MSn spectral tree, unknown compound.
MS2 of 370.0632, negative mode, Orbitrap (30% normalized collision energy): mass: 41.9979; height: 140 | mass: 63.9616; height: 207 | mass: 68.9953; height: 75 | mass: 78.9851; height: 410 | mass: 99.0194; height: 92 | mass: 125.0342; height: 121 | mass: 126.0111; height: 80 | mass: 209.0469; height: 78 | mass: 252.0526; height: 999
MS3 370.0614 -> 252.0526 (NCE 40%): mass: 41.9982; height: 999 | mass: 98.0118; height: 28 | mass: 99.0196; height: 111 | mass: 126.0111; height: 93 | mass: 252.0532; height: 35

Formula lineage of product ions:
C15H17ClN3O4S- -(C4H6O2S)-> C11H11ClN3O2-
ADDUCT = [M-H]-
FORMULA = C15H18ClN3O4S
SMILES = O=C(CN1CCN(c2cccc(Cl)c2)C1=O)NC1CCS(=O)(=O)C1
